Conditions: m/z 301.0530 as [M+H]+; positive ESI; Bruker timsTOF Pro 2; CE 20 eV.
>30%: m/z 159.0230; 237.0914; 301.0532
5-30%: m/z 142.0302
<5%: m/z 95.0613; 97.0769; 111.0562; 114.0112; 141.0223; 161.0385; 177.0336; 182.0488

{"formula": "C11H13ClN4O2S", "smiles": "Cc1nc(S(=O)(=O)N(C)c2ccc(Cl)cn2)cn1C", "name": "N-(5-chloropyridin-2-yl)-N,1,2-trimethyl-1H-imidazole-4-sulfonamide"}
